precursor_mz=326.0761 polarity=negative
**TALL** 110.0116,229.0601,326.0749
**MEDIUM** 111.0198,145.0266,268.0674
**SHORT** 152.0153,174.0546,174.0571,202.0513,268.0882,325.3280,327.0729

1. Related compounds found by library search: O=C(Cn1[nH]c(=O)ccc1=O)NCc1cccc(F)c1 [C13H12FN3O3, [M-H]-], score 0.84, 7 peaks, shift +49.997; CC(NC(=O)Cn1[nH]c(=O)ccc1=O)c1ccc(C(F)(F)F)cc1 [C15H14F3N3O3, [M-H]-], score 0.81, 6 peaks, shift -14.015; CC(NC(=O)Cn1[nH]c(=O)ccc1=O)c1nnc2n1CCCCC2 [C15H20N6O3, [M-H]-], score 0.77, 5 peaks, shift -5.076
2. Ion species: [M-H]-
3. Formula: C14H12F3N3O3
4. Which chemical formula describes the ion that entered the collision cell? C14H11F3N3O3-
5. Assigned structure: O=C(Cn1[nH]c(=O)ccc1=O)NCc1cccc(C(F)(F)F)c1
6. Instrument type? Bruker timsTOF Pro 2
7. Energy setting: 20 eV
8. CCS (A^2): 176.7
